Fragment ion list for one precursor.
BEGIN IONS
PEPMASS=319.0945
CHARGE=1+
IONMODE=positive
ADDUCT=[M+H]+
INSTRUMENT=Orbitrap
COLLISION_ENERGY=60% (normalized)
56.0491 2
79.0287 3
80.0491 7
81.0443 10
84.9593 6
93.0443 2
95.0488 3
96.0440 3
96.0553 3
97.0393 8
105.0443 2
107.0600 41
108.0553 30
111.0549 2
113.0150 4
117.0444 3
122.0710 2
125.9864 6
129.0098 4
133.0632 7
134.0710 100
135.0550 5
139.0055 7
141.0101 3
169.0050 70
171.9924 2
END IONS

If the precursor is [M+H]+, then M = 319.0945 - 1.0073 = 318.0872 Da.
39 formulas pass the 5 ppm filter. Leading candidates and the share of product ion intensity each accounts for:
C8H12ClFN10O +1.3 ppm, 77%
C14H15N4O3P -3.0 ppm, 76%
C15H15ClN4O2 -3.6 ppm, 98%
C10H12F2N6O4 -5.0 ppm, 95%
Since C15H15ClN4O2 explains more fragment intensity than any rival, it was chosen (-3.6 ppm, RDBE 10).
Fragment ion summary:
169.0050 C8H6ClO2+, loss of C7H10N4
134.0710 C7H8N3+, loss of C8H8ClNO2
133.0632 C7H7N3+, loss of C8H9ClNO2
108.0553 C5H6N3+, loss of C10H10ClNO2
107.0600 C6H7N2+, loss of C9H9ClN2O2
97.0393 C4H5N2O+, loss of C11H11ClN2O
81.0443 C4H5N2+, loss of C11H11ClN2O2
Putative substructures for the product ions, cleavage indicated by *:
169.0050 *C(=O)c1cc(Cl)ccc1OC
134.0710 *C1CN(c2cnccn2)C1
133.0632 *C1CN(c2cnccn2)C1
97.0393 *C(=O)NC1CN(*)C1
Taken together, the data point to COc1ccc(Cl)cc1C(=O)NC1CN(c2cnccn2)C1 (C15H15ClN4O2).
